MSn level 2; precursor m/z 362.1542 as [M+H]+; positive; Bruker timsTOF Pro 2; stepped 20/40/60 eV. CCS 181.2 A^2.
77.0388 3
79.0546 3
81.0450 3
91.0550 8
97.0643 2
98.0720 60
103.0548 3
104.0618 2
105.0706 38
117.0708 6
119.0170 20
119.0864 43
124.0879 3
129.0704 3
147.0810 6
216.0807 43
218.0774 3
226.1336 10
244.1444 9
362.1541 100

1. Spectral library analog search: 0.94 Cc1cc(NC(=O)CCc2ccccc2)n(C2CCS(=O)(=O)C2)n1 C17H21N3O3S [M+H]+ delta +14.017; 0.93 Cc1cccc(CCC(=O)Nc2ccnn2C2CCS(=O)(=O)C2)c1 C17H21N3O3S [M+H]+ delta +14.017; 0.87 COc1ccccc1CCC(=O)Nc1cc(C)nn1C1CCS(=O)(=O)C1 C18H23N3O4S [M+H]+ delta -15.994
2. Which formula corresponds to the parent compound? C18H23N3O3S
3. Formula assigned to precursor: C18H24N3O3S+
4. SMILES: Cc1cccc(CCC(=O)Nc2cc(C)nn2C2CCS(=O)(=O)C2)c1
5. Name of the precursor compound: N-[1-(1,1-dioxo-1lambda6-thiolan-3-yl)-3-methyl-1H-pyrazol-5-yl]-3-(3-methylphenyl)propanamide
